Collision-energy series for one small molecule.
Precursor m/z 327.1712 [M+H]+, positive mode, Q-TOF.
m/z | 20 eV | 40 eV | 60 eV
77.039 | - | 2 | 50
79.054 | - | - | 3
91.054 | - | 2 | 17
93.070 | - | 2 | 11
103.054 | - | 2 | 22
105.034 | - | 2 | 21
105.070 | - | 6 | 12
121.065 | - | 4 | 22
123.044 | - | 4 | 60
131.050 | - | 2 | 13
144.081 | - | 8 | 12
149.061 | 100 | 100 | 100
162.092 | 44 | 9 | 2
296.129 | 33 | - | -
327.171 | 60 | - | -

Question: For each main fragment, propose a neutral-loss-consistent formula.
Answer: 296.129 C18H18NO3+, 162.092 C10H12NO+, 149.061 C9H9O2+, 144.081 C10H10N+, 131.050 C9H7O+, 123.044 C7H7O2+, 121.065 C8H9O+, 105.070 C8H9+
Question: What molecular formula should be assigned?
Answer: C19H22N2O3
Question: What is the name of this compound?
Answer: N-[(2,3-dihydro-1,4-benzodioxin-6-yl)methyl]-2-[2-(methylamino)ethyl]benzamide
Question: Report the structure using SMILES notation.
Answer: CNCCc1ccccc1C(=O)NCc1ccc2c(c1)OCCO2
